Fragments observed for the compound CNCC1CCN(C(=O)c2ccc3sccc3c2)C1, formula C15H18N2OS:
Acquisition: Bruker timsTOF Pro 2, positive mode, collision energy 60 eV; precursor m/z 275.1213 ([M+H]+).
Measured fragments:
- >30%: 89.0393 133.0113
- 5-30%: 161.0084
